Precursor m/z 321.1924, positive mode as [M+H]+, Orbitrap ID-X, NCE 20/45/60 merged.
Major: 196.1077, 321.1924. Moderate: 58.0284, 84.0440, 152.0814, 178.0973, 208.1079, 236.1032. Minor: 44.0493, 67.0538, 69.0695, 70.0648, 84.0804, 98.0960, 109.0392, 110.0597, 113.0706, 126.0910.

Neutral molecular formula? C16H24N4O3
SMILES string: Cc1cc(=O)n(CC(=O)NC2CCCC2)c(N2CCOCC2)n1
